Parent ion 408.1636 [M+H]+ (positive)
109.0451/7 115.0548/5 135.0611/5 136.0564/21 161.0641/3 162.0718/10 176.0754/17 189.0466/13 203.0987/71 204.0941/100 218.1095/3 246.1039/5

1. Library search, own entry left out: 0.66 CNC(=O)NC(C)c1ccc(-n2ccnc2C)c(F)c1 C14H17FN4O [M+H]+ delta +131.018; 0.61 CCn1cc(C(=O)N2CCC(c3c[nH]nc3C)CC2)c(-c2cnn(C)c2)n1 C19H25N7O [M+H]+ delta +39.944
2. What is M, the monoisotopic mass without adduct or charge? 407.1558
3. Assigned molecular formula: C22H19F2N5O
4. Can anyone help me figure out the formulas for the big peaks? 246.1039 C13H13FN3O+, 189.0466 C10H6FN2O+, 109.0451 C7H6F+
5. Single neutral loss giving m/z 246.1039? C9H7FN2
6. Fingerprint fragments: 109.0451 = fluorobenzyl
7. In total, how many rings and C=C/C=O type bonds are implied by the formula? 15
8. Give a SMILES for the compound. Cc1nccn1-c1ccc(C(C)NC(=O)c2c[nH]nc2-c2ccccc2F)cc1F
9. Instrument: Bruker timsTOF Pro 2
10. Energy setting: 60 eV
11. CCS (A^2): 201.3
